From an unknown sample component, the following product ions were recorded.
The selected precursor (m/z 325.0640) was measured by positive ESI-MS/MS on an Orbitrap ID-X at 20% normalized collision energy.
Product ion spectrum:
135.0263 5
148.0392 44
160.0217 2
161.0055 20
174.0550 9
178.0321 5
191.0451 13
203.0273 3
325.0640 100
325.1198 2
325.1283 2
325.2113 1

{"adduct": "[M+H]+", "formula": "C17H12N2O3S", "smiles": "O=C(NN=Cc1ccc2c(c1)OCO2)c1csc2ccccc12"}
